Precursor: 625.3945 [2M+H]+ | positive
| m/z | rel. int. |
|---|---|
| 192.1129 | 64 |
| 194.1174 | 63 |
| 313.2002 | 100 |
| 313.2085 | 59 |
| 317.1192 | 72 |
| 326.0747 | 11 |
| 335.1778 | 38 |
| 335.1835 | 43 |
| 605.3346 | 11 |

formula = C18H24N4O
fragments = 313.2002 C18H25N4O+, 192.1129 C10H14N3O+
smiles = CC(NC(=O)N1CCC(Cc2cnn(C)c2)C1)c1ccccc1
instrument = Bruker timsTOF Pro 2
collision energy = 20/40/60 eV combined
ccs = 239.0
